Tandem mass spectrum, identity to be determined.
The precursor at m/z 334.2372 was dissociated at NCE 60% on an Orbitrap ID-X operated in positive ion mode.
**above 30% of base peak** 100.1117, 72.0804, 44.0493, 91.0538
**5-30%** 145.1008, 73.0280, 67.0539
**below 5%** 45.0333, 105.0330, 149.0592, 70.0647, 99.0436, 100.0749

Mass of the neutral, [M+H]+ basis: 334.2372 - 1.0073 = 333.2299 Da
5 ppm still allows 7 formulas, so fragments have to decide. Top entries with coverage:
C20H31NO3 -1.4 ppm, 100%
C14H32N5O2P +1.7 ppm, 77%
C13H28FN7O2 +3.2 ppm, 77%
Consensus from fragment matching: C20H31NO3 (-1.4 ppm error, RDBE 6).
Observed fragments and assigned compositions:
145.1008 C11H13+, loss of C9H19NO3
100.1117 C6H14N+, loss of C14H18O3
91.0538 C7H7+, loss of C13H25NO3
73.0280 C3H5O2+, loss of C17H27NO
72.0804 C4H10N+, loss of C16H22O3
67.0539 C5H7+, loss of C15H25NO3
44.0493 C2H6N+, loss of C18H26O3
Bond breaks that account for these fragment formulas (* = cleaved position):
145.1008 *C1(c2ccccc2)CCCC1
100.1117 *CCN(CC)CC
72.0804 *N(CC)CC
67.0539 *C1(*)CCCC1
Taken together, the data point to carbetapentane (C20H31NO3; CCN(CC)CCOCCOC(=O)C1(c2ccccc2)CCCC1).
